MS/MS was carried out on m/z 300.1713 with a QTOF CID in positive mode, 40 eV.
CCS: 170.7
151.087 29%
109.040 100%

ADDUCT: [M+H]+
NEUTRAL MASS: 299.1634
CANDIDATE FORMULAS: C14H22FN3O3 (-1.7 ppm), C17H21N3O2 (+2.2 ppm), C13H27ClFNO3 (-7.8 ppm), C14H25N3O2S (-9.1 ppm); 22 CHNOPSFCl formulas within 10 ppm
FORMULA: C17H21N3O2
SMILES: N1(C(=O)c2cc(C)n(C(C)C)n2)CCCc2cccc(O)c21
